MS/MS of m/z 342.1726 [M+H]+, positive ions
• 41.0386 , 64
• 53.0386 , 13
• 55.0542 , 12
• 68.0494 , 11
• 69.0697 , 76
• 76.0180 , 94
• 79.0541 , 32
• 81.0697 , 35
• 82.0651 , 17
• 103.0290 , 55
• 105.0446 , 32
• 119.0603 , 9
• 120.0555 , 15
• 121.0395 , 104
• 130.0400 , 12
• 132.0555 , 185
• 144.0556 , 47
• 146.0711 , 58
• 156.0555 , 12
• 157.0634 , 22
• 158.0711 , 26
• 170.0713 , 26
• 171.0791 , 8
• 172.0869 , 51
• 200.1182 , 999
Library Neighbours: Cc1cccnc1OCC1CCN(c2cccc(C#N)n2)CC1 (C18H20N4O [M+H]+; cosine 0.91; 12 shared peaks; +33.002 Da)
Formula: C18H20FN5O
Precursor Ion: C18H21FN5O+
Fragments: 200.1182 C12H14N3+, 146.0711 C8H8N3+, 132.0555 C7H6N3+, 121.0395 C6H5N2O+, 103.0290 C6H3N2+, 76.0180 C5H2N+, 69.0697 C5H9+, 41.0386 C3H5+
Smiles: Cc1nc(C)c(F)c(OCC2CCN(c3cc(C#N)ccn3)CC2)n1
Instrument: Orbitrap ID-X, MSn scans merged into one pseudo-MS2
Collision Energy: NCE 15/20/40/60 merged
